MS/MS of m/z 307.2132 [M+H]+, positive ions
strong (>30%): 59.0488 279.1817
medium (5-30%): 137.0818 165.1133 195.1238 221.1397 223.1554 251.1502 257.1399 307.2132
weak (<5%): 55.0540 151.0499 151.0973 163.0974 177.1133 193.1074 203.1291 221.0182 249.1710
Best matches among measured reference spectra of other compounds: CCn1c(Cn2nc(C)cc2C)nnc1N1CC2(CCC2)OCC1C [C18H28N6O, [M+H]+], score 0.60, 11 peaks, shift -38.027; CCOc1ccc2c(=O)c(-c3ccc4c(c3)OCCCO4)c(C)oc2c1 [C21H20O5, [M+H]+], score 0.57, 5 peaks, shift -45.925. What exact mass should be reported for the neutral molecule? 306.2056. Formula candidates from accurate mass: C9H26N10S (-1.1 ppm), C16H26N4O2 (+1.1 ppm), C13H27FN4O3 (-2.6 ppm); 7 CHNOPSFCl formulas within 5 ppm. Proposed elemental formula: C16H26N4O2. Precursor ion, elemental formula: C16H27N4O2+. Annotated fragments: 279.1817 C14H23N4O2+; 195.1238 C9H15N4O+; 59.0488 C3H7O+. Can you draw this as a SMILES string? COCCn1c(C2CCC2)nnc1N1CCOC2(CCC2)C1. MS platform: Orbitrap ID-X. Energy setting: NCE 45.
